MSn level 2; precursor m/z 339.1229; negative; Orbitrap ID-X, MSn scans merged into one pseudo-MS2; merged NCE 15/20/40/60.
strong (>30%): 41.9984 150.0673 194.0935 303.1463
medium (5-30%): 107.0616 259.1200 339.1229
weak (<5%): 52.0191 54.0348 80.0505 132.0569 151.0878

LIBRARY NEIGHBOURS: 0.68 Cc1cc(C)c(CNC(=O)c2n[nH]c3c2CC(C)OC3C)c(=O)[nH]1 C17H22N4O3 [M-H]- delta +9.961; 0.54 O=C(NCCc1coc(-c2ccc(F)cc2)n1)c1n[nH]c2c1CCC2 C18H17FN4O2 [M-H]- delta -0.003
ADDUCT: [M+Cl]-
CANDIDATE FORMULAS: C15H20N4O3 (-0.1 ppm), C15H28O2S2 (+1.4 ppm), C11H24F3N2O2P (+2.5 ppm), C10H23F3N4OS (-3.2 ppm), C9H21N8O2P (+3.3 ppm); 12 CHNOPSFCl formulas within 5 ppm
FORMULA: C15H20N4O3
FRAGMENTS: 303.1463 C15H19N4O3-; 259.1200 C13H15N4O2-; 194.0935 C9H12N3O2-; 151.0878 C8H11N2O-; 150.0673 C7H8N3O-; 107.0616 C6H7N2-; 54.0348 C3H4N-; 41.9984 CNO-
SMILES: c12[nH]nc(C(=O)NCc3c(C)noc3C)c1CC(C)OC2C
